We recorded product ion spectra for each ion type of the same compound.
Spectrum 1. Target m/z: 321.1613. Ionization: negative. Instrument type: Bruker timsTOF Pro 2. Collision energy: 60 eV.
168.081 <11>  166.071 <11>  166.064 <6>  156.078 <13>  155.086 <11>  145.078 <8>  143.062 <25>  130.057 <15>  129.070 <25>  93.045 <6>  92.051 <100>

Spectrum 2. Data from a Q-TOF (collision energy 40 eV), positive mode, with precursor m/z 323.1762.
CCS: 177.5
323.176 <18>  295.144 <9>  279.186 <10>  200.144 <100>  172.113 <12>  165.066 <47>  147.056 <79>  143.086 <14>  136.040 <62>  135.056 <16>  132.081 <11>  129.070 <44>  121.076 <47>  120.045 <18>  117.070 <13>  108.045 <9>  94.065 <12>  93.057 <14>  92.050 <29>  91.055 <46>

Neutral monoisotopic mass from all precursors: 322.1686 from 321.1613 as [M-H]-, 322.1689 from 323.1762 as [M+H]+.
1. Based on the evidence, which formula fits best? C20H22N2O2
2. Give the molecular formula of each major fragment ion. from the [M+H]+ precursor, 200.144 C14H18N+; 165.066 C8H9N2O2+; 147.056 C8H7N2O+; 136.040 C7H6NO2+; 121.076 C7H9N2+
3. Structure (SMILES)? O=C(O)c1cccnc1CN1CC(c2ccccc2)C2(CCC2)C1
